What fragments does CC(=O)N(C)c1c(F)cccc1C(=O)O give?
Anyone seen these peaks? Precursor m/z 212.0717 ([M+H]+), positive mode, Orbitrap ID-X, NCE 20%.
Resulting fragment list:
	194.0612 Th / 10 "C10H9FNO2+"
	170.0613 Th / 62 "C8H9FNO2+"
	152.0506 Th / 100 "C8H7FNO+"
	43.0179 Th / 2 "C2H3O+"
